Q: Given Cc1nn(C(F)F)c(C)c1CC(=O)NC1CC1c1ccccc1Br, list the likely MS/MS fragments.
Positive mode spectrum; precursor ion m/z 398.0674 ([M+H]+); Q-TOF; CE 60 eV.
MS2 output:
strong (>30%): 109.0766 [C6H9N2+] 116.0627 159.0735 [C7H9F2N2+]
medium (5-30%): 94.0656 [C6H8N+] 98.0407 104.0313 112.0559 [C6H7FN+] 115.0547 [C9H7+] 119.0585 132.0811 [C9H10N+] 139.0672 168.9655
weak (<5%): 92.0500 [C6H6N+] 108.0690 117.0581 118.0470 132.0624 137.0719 [C7H9N2O+] 187.0689 [C8H9F2N2O+] 212.0082
